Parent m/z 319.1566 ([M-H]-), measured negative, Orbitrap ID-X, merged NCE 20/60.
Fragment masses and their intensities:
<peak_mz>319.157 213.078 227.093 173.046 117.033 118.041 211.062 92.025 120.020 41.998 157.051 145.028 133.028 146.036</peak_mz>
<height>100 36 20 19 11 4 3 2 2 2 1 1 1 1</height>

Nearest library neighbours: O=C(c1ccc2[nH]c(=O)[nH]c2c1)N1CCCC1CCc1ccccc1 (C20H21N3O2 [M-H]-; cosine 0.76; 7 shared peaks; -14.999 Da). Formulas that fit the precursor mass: C19H20N4O (+0.5 ppm), C13H25ClF4N2 (-1.1 ppm), C11H24N6O3S (+2.6 ppm), C14H20F4N4 (+4.6 ppm); 14 CHNOPSFCl formulas within 5 ppm. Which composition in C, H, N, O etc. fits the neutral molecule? C19H20N4O. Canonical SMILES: c12cc(C(=O)N3CCC(c4ccccc4)C(C)C3)cnc1nc[nH]2.
